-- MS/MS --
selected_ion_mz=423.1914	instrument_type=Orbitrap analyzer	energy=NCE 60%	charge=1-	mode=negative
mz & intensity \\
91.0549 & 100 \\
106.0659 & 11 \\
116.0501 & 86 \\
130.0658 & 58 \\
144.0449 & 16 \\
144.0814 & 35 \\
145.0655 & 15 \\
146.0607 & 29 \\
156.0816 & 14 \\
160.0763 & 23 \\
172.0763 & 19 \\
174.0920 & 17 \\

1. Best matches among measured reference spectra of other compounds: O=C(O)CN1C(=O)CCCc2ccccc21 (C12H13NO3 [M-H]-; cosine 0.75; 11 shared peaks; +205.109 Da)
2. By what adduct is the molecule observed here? [M-H]-
3. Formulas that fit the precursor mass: C24H28N2O5 (-2.7 ppm), C13H29F4N6O3P (+2.8 ppm), C17H33F4O5P (-3.5 ppm); 68 CHNOPSFCl formulas within 5 ppm
4. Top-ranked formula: C24H28N2O5
5. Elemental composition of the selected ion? C24H27N2O5-
6. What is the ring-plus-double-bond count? 12
7. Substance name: benazepril
8. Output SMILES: CCOC(=O)C(CCc1ccccc1)NC1CCc2ccccc2N(CC(=O)O)C1=O
